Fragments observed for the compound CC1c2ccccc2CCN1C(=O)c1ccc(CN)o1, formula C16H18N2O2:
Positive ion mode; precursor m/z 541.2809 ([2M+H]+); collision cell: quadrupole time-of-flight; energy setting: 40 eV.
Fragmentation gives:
81.0344 (0.594) | 226.1233 (1.000) | 254.1186 (0.806) | 271.1446 (0.057)
Ion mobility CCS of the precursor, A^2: 234.8
